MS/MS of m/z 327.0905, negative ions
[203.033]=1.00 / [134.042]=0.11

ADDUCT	[M-H]-
FORMULA	C16H13FN4O3
FRAGMENTS	203.033 C9H5N3O3-
SMILES	o1nc(-c2cccc([N+](=O)[O-])c2)nc1CNc1ccc(F)cc1C
INSTRUMENT	Bruker timsTOF Pro 2
COLLISION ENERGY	20 eV
CCS	178.3
